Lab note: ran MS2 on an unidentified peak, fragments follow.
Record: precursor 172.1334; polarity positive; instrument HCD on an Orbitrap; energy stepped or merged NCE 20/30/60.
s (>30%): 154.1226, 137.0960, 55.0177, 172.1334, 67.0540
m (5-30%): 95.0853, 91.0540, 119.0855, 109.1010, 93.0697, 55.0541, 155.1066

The [M+H]+ assignment implies a neutral mass of 172.1334 - 1.0073 = 171.1261 Da.
C9H17NO2 is the only composition matching at 5 ppm (delta +1.1 ppm, RDBE 2).
Top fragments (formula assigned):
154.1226 C9H16NO+, loss of water (H2O)
137.0960 C9H13O+, loss of H5NO
119.0855 C9H11+, loss of H7NO2
109.1010 C8H13+, loss of CH5NO2
95.0853 C7H11+, loss of C2H7NO2
67.0540 C5H7+, loss of C4H11NO2
55.0177 C3H3O+, loss of C6H15NO
Structural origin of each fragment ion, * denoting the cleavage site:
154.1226 *C(=O)CC1(CN)CCCCC1
137.0960 *CC1(CC(*)=O)CCCCC1
109.1010 *CC1(C*)CCCCC1
67.0540 *CCCCC*
What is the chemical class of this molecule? Organic acids and derivatives > Carboxylic acids and derivatives > Amino acids, peptides, and analogues
This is gabapentin (C9H17NO2): C1(CN)(CC(=O)O)CCCCC1
